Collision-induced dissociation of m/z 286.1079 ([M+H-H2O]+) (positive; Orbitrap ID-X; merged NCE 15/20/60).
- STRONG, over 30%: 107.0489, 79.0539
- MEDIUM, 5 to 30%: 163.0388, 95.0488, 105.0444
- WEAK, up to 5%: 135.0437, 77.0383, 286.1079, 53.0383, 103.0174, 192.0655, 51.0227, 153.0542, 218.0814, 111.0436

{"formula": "C16H17NO5", "smiles": "COC(=O)c1ccc(C(=O)NCCC(O)c2ccco2)cc1"}
